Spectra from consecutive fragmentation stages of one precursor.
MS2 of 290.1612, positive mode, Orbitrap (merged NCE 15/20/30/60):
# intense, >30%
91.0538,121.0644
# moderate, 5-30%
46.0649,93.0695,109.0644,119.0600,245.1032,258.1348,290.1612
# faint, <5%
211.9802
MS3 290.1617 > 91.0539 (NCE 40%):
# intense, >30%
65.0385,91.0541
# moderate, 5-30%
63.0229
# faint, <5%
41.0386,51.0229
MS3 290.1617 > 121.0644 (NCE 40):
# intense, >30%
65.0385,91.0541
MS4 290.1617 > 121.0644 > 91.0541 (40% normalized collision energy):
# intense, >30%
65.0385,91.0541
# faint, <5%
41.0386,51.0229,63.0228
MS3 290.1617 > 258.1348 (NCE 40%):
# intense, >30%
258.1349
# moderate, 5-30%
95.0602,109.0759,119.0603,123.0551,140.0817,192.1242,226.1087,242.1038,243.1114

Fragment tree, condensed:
C14H20N5O2+ -(C7H13N5O2)-> C7H7+
C14H20N5O2+ -(C6H11N5O)-> C8H9O+ -(CH2O)-> C7H7+
C14H20N5O2+ -(CH4O)-> C13H16N5O+
1. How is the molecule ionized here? [M+H]+
2. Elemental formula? C14H19N5O2
3. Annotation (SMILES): COc1ccccc1Cn1cc(CNC(=O)N(C)C)nn1
